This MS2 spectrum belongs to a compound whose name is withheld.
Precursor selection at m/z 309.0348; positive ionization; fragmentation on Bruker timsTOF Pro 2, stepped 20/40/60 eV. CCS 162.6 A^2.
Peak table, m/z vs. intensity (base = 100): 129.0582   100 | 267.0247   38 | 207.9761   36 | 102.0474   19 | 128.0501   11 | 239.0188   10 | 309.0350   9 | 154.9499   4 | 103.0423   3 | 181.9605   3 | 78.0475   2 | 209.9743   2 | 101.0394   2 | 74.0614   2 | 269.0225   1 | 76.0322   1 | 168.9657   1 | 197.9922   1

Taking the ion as [M+H]+, the neutral mass is 309.0348 - 1.0073 = 308.0275 Da.
Elemental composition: C12H13BrN4O, +0.8 ppm, RDBE 8.
Fragments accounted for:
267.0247 C10H12BrN4+, loss of ketene (C2H2O)
154.9499 C6H4Br+, loss of C6H10N4O
Substructure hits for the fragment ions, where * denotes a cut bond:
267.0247 *N(C)Cc1cn(-c2ccc(Br)cc2)nn1
154.9499 *c1ccc(Br)cc1
Our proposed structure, CC(=O)N(C)Cc1cn(-c2ccc(Br)cc2)nn1, matches the formula C12H13BrN4O.
